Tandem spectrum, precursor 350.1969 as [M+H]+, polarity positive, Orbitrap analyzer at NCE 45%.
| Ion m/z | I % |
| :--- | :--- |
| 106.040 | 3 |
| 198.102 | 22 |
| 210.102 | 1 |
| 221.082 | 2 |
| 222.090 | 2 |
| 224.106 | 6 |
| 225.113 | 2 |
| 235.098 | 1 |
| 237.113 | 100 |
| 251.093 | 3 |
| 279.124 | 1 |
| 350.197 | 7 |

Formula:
C20H23N5O
Functional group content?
amide; aniline nitrogen; benzene ring; imidazole
Enter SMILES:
Cc1ccc(-c2nc3cnccn3c2NCCC(=O)NCC2CC2)cc1
Proposed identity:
N-(CYCLOPROPYLMETHYL)-3-{[2-(4-METHYLPHENYL)IMIDAZO[1,2-A]PYRAZIN-3-YL]AMINO}PROPANAMIDE
